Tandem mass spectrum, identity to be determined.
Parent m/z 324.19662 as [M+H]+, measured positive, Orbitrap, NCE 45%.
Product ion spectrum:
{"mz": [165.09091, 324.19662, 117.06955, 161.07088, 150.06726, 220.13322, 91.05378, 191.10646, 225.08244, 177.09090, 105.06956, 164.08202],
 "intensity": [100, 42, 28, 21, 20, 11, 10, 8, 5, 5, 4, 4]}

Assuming [M+H]+, what neutral mass results? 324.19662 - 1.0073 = 323.1893 Da.
There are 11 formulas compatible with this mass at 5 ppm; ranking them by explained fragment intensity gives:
C18H26FNO3 -1.0 ppm, 86%
C21H25NO2 +2.5 ppm, 86%
C14H25N7S +0.4 ppm, 77%
Rather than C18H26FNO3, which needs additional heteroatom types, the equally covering C21H25NO2 is selected (+2.5 ppm, RDBE 10).
Major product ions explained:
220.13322 C13H18NO2+, loss of C8H8
117.06955 C9H9+, loss of C12H17NO2
105.06956 C8H9+, loss of C13H17NO2
91.05378 C7H7+, loss of C14H19NO2
Bond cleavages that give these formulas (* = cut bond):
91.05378 *c1ccccc1C
Identification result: 4-(4-tert-butylphenyl)-N-(2-methylphenyl)-4-oxobutanamide (C21H25NO2) with SMILES Cc1ccccc1NC(=O)CCC(=O)c1ccc(C(C)(C)C)cc1.
